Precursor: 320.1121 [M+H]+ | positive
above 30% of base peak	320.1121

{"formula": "C15H12F3N5", "precursor_ion": "C15H13F3N5+", "instrument": "Orbitrap ID-X", "collision_energy": "20% (normalized)"}
